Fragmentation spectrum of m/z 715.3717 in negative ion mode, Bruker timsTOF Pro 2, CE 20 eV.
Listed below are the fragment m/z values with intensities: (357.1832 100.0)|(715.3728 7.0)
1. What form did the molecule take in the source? [2M-H]-
2. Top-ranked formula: C20H26N2O4
3. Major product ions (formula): 357.1832 C20H25N2O4-
